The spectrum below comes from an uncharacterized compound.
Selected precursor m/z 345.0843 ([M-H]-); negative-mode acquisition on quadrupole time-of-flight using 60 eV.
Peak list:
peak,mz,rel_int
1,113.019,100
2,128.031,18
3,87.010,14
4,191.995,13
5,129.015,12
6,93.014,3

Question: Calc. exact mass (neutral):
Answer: 346.0911
Question: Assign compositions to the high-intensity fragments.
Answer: 191.995 C6H4F2NO2S-
Question: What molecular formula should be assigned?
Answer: C13H16F2N4O3S
Question: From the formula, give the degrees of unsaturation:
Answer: 7
Question: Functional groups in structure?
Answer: alcohol, sulfonamide, benzene ring, aryl fluoride
Question: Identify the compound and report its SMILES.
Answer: O=S(=O)(NCc1cn(CC(O)CC)nn1)c1ccc(F)c(F)c1
